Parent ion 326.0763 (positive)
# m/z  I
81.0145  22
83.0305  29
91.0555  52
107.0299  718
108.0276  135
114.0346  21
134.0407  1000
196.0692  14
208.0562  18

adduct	[M+H]+
formula	C17H12FN3OS
precursor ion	C17H13FN3OS+
groups	nitrile, thioether, benzene ring, aryl fluoride
smiles	N#Cc1ccc(F)c(CSc2nnc(Cc3ccccc3)o2)c1
instrument	Bruker timsTOF Pro 2
collision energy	60 eV
ccs	176.9
